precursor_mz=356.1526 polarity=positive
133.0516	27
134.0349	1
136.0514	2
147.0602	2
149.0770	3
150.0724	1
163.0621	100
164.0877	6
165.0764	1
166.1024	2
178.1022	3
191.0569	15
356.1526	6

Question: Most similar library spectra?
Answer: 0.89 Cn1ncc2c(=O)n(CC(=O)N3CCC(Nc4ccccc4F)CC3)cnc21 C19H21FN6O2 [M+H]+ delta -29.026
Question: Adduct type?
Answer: [M+H]+
Question: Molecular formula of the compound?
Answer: C18H18FN5O2
Question: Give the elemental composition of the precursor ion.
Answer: C18H19FN5O2+
Question: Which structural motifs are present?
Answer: amide; benzene ring; pyrazole; pyrimidine; aryl fluoride
Question: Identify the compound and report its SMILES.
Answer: CC1c2c(F)cccc2CCN1C(=O)Cn1cnc2c(cnn2C)c1=O
Question: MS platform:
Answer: Bruker timsTOF Pro 2
Question: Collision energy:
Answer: 40 eV
Question: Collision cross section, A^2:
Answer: 182.5
